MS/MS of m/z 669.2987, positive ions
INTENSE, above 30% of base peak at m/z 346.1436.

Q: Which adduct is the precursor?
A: [2M+Na]+
Q: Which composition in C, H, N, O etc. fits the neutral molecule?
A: C17H22FNO4
Q: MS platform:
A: Bruker timsTOF Pro 2
Q: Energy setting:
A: stepped 20/40/60 eV
Q: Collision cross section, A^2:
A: 236.1
